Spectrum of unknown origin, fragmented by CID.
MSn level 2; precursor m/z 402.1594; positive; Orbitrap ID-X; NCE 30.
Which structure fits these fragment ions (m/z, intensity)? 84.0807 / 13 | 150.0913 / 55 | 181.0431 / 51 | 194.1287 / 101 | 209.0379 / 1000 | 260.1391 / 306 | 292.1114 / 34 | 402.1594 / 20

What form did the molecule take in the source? [M+H]+. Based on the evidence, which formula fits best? C19H23N5O3S. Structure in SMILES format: Cc1ccc(OCC2CCN(C(=O)CC3CSc4ncc(C)c(=O)n43)C2)nn1.
